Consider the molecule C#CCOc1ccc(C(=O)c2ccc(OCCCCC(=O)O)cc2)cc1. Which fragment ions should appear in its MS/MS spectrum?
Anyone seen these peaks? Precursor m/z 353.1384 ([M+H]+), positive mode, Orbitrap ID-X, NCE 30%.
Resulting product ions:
55.0543; 15 / 101.0598; 16 / 121.0285; 87 / 159.0442; 92 / 253.0860; 100 / 265.0860; 6 / 291.1019; 9 / 335.1279; 32
